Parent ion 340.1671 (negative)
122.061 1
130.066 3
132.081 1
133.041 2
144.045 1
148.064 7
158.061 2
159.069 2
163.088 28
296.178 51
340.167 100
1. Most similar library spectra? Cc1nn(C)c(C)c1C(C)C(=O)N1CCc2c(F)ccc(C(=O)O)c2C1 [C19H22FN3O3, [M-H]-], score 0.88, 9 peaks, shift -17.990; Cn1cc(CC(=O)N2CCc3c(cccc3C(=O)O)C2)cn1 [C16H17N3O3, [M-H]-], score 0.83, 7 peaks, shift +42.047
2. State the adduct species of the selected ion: [M-H]-
3. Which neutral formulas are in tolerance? C19H23N3O3 (+1.3 ppm), C13H25F2N3O5 (-5.4 ppm), C9H21F6N7 (-5.5 ppm), C12H20FN9O2 (+5.8 ppm); 42 CHNOPSFCl formulas within 10 ppm
4. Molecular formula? C19H23N3O3
5. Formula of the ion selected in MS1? C19H22N3O3-
6. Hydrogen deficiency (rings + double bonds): 10
7. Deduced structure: Cc1nn(C)c(C)c1C(C)C(=O)N1CCc2c(cccc2C(=O)O)C1
8. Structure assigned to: 2-[2-(1,3,5-trimethyl-1H-pyrazol-4-yl)propanoyl]-1,2,3,4-tetrahydroisoquinoline-5-carboxylic acid
9. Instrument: Bruker timsTOF Pro 2
10. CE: stepped 20/40/60 eV
11. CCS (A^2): 180.3
